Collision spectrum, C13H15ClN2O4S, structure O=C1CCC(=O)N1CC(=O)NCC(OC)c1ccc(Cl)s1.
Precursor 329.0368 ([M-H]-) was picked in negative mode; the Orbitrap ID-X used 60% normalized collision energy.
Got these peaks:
41.9983[15]
56.9802[4]
80.9803[7]
84.0090[8]
98.0247[100]
120.9993[4]
122.0071[63]
145.0410[3]
